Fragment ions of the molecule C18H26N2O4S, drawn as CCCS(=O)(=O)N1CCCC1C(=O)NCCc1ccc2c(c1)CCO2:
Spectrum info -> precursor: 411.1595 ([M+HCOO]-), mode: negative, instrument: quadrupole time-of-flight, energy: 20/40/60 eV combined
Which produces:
Ion m/z | Abund
365.154 | 100
259.151 | 25
259.146 | 53
259.141 | 25
107.017 | 22
CCS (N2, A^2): 192.9
